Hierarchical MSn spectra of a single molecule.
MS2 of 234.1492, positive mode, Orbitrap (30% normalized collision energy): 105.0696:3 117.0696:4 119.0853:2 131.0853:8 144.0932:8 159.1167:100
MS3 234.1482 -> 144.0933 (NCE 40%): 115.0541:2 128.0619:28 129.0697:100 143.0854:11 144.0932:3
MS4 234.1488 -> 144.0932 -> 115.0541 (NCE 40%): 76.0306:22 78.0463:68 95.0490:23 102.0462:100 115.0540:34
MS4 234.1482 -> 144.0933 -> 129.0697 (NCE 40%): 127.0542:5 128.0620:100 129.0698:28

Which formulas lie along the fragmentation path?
C14H20NO2+ -(C3H8NO2)-> C11H12+ -(C2H5)-> C9H7+
C14H20NO2+ -(C3H8NO2)-> C11H12+ -(CH3)-> C10H9+
ADDUCT	[M+H]+
FORMULA	C14H19NO2
SMILES	Cc1cccc(C2CCCN2CC(=O)O)c1C
